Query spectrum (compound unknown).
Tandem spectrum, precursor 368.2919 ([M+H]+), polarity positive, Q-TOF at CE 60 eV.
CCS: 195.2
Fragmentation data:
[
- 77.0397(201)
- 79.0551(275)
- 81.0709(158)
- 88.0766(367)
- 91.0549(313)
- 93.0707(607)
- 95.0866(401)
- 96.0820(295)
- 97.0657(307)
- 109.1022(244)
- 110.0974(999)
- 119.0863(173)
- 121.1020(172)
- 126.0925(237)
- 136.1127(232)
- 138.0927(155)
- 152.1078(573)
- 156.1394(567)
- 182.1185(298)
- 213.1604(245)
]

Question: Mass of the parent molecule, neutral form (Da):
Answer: 367.2835
Question: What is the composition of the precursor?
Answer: C20H38N3O3+
Question: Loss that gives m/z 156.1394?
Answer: C11H20N2O2
Question: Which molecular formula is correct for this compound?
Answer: C20H37N3O3
Question: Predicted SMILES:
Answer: CC(C)CC(CNC(=O)N1CCCC2(CCOCC2)C1)N1CCOCC1
